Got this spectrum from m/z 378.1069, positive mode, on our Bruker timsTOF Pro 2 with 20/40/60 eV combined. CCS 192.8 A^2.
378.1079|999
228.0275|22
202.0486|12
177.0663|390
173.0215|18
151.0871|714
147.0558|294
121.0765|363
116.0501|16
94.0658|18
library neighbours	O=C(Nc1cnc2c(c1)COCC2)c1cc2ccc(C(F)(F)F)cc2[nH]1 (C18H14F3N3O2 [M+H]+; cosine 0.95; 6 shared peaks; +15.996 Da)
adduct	[M+H]+
formula	C18H14F3N3O3
groups	amide, benzene ring, pyridine, indole, trifluoromethyl
smiles	O=C(Nc1cnc2c(c1)COCC2)c1cc2c(OC(F)(F)F)cccc2[nH]1
name	N-{5H,7H,8H-pyrano[4,3-b]pyridin-3-yl}-4-(trifluoromethoxy)-1H-indole-2-carboxamide
